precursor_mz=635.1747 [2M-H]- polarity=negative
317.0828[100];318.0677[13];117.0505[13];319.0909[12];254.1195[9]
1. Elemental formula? C13H14N6O2S
2. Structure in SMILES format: N#Cc1ccc(S(=O)(=O)NC2CCc3nnnn3CC2)cc1
3. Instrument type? Bruker timsTOF Pro 2
4. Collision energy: 20/40/60 eV combined
5. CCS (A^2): 231.1
